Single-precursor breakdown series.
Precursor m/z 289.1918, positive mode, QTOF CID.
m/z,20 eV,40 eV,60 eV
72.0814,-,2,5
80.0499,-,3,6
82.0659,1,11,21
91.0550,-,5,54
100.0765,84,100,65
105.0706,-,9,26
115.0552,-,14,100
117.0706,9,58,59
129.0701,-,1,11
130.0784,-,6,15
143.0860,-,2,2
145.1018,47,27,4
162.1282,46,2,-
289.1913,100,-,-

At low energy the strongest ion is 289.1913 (C17H25N2O2+), but at high energy 115.0552 (C9H7+) outgrows it.
Which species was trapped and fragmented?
[M+H]+
What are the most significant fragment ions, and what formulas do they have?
162.1282 C11H16N+; 145.1018 C11H13+; 130.0784 C10H10+; 129.0701 C10H9+; 117.0706 C9H9+; 115.0552 C9H7+; 105.0706 C8H9+; 100.0765 C5H10NO+
Based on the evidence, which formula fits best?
C17H24N2O2
Write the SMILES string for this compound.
Cc1ccccc1C1(CNC(=O)C2NCCOC2C)CC1
